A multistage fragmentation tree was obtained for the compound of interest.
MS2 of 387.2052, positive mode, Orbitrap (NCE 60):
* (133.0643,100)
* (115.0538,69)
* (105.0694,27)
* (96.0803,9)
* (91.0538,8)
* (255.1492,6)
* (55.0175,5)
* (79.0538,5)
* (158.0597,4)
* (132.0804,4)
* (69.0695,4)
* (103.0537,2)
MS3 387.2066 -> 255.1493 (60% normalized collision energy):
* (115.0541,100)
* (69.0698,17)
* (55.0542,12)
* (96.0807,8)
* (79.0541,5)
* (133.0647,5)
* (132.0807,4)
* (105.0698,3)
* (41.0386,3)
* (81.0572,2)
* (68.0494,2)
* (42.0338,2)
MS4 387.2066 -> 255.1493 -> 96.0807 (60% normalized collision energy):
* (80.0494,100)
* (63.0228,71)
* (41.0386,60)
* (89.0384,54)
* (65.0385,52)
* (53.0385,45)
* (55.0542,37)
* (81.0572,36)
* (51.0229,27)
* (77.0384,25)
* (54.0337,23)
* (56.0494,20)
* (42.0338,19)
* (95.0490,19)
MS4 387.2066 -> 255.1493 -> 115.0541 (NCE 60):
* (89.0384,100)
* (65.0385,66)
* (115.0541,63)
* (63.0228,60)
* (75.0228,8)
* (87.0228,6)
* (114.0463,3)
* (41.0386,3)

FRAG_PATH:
C25H27N2O2+ -(C9H8O)-> C16H19N2O+ -(C10H9NO)-> C6H10N+
C25H27N2O2+ -(C9H8O)-> C16H19N2O+ -(C7H12N2O)-> C9H7+
{"adduct": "[M+H]+", "formula": "C25H26N2O2", "smiles": "CCC(CC)(C1=NC2c3ccccc3CC2O1)C1=NC2c3ccccc3CC2O1"}
